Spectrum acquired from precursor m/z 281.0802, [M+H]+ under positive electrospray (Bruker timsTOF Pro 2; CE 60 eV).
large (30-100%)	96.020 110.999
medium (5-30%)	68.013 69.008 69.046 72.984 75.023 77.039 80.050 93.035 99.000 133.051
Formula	C12H13ClN4O2
Smiles	CC(CNC(=O)c1c[nH]nn1)Oc1ccc(Cl)cc1
Name	N-[2-(4-chlorophenoxy)propyl]-1H-1,2,3-triazole-4-carboxamide
